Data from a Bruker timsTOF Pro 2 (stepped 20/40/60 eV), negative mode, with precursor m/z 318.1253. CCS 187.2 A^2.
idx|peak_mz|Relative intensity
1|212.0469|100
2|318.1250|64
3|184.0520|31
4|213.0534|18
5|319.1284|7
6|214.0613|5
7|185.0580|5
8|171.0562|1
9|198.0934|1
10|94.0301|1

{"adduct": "[M-H]-", "formula": "C19H17N3O2", "groups": "amide, benzene ring, pyridine", "smiles": "CC(Oc1ccc(C(=O)Nc2ccncc2)cn1)c1ccccc1"}
